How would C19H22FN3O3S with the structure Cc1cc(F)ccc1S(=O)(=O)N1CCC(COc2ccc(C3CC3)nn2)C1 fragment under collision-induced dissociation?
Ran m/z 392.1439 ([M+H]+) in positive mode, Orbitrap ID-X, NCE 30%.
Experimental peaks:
> 30 %: 173.007 [C7H6FO2S+] / 202.033 [C8H9FNO2S+] / 256.080 [C12H15FNO2S+]. 5–30 %: 82.065 [C5H8N+] / 137.051 / 137.071 [C7H9N2O+] / 392.142 [C19H23FN3O3S+]. ≤ 5 %: 83.073 [C5H9N+] / 109.046 / 213.021 / 296.095.
